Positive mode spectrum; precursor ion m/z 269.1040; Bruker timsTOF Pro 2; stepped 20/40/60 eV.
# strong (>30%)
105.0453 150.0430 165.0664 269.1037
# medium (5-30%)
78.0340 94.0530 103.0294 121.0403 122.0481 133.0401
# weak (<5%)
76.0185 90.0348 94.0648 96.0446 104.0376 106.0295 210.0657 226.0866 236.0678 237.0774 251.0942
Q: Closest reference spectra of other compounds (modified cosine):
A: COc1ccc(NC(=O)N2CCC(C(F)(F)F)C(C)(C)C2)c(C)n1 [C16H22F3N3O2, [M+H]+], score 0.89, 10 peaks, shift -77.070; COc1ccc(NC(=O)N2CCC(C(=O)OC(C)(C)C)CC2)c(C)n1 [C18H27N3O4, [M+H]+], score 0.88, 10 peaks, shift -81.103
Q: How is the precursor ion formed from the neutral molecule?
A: [M+H]+
Q: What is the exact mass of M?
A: 268.0960
Q: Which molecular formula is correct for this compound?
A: C14H12N4O2
Q: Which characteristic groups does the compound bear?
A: amide, methoxy, nitrile, pyridine
Q: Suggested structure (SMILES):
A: COc1ccc(NC(=O)c2ccc(C#N)cn2)c(C)n1
Q: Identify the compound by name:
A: 5-cyano-N-(6-methoxy-2-methylpyridin-3-yl)pyridine-2-carboxamide
